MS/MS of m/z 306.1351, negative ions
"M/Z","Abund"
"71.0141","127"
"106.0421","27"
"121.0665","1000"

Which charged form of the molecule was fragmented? [M-H]-. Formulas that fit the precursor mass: C16H21NO5 (+1.3 ppm), C13H22FNO6 (-2.4 ppm), C11H22ClN5O3 (+4.1 ppm); 25 CHNOPSFCl formulas within 10 ppm. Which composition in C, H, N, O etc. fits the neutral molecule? C16H21NO5. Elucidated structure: Cc1cc(C)cc(OCCC(=O)N2CCOCC2C(=O)O)c1. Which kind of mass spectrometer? Bruker timsTOF Pro 2. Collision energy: 40 eV. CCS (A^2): 173.8.
